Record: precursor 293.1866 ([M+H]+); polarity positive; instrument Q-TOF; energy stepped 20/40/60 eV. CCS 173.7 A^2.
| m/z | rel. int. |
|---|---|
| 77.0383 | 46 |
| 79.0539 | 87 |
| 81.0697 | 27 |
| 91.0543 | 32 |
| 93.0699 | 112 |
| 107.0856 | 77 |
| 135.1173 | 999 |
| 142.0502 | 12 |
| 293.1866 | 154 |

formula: C16H24N2O3
smiles: O=C(CCN1CCOC1=O)NC12CC3CC(CC(C3)C1)C2
